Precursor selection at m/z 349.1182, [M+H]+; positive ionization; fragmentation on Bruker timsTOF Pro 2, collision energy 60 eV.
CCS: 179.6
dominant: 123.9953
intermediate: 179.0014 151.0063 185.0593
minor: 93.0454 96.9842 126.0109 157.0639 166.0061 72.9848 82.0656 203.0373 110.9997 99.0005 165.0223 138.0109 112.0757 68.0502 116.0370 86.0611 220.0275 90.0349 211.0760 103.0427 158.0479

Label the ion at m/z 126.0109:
C6H5ClN+
Going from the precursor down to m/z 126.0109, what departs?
C9H13N5O2
Give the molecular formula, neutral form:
C15H17ClN6O2
Elucidated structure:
CN1CCOC2CN(C(=O)c3cc(Cl)ccc3-n3cnnn3)CC21
